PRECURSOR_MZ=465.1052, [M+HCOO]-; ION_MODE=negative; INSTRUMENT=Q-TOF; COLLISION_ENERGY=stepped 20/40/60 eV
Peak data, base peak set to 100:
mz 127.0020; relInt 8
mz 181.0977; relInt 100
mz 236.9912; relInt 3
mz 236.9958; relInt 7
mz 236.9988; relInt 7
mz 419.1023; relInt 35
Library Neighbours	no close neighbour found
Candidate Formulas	C19H18F2N4O3S (+0.5 ppm), C17H20F4N4S2 (+1.1 ppm), C21H22ClFN2O2S (-1.1 ppm), C18H25FO6S2 (-1.6 ppm), C13H19Cl2FN10O (-8.2 ppm); 243 CHNOPSFCl formulas within 10 ppm
Formula	C21H22ClFN2O2S
Smiles	CC(=O)NC1CCC(NC(=O)c2c(F)cccc2Sc2ccc(Cl)cc2)CC1
Name	2-[(4-chlorophenyl)sulfanyl]-N-(4-acetamidocyclohexyl)-6-fluorobenzamide
